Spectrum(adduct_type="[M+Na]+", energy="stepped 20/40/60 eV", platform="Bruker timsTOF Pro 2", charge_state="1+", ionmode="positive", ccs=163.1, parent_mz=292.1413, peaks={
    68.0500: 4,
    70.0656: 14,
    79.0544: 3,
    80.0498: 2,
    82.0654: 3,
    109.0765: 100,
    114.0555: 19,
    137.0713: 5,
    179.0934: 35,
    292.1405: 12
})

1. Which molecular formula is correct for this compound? C16H19N3O
2. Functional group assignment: phenol, tertiary amine, aniline nitrogen, benzene ring, pyridine, piperazine
3. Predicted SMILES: Oc1ccccc1N1CCN(Cc2cccnc2)CC1
